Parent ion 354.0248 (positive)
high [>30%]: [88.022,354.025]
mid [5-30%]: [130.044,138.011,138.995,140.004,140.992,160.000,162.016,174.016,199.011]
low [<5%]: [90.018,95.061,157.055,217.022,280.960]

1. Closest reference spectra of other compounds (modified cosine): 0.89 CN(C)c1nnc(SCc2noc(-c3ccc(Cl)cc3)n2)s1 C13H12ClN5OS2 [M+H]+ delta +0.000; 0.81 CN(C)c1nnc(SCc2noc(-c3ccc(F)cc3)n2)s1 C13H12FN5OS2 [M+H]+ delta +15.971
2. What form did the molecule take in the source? [M+H]+
3. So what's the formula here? C13H12ClN5OS2
4. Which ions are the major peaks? 174.016 C5H8N3S2+, 162.016 C4H8N3S2+, 160.000 C4H6N3S2+, 130.044 C4H8N3S+
5. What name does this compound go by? 5-({[5-(2-chlorophenyl)-1,2,4-oxadiazol-3-yl]methyl}sulfanyl)-N,N-dimethyl-1,3,4-thiadiazol-2-amine
6. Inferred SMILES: CN(C)c1nnc(SCc2noc(-c3ccccc3Cl)n2)s1
7. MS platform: Bruker timsTOF Pro 2
8. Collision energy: 20 eV
9. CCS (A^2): 172.4
